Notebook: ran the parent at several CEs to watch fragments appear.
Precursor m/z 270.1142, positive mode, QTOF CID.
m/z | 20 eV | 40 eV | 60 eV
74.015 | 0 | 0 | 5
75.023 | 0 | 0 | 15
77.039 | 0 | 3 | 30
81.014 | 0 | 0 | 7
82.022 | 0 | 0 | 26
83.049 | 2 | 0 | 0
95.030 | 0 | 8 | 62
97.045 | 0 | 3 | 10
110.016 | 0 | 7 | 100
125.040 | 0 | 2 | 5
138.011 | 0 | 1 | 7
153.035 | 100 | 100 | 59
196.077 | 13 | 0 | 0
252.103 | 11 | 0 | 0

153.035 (C8H6FO2+) dominates at low energy and 110.016 (C6H3FO+) at high energy.
1. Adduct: [M+H]+
2. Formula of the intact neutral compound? C13H16FNO4
3. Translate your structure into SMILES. COc1ccc(C(=O)NC(C)C(C)C(=O)O)c(F)c1
